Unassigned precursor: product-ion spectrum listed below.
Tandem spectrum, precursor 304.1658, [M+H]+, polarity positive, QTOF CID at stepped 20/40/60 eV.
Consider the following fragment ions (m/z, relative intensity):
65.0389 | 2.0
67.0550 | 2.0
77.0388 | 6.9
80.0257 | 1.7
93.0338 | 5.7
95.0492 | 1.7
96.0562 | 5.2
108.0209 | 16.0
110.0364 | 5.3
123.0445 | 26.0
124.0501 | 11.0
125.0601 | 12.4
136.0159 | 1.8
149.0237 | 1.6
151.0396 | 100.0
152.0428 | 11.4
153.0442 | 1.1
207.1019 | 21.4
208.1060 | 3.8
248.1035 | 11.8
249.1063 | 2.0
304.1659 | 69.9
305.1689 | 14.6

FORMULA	C16H21N3O3
SMILES	COc1cc(C(=O)Nc2cnn(C)c2)ccc1OCC(C)C
NAME	3-methoxy-N-(1-methyl-1H-pyrazol-4-yl)-4-(2-methylpropoxy)benzamide
